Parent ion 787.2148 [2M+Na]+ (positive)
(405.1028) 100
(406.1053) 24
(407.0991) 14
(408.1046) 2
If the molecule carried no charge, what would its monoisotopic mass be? 382.1133. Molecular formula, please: C16H22N4O3S2. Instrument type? Bruker timsTOF Pro 2. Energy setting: 40 eV. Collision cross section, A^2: 252.1.
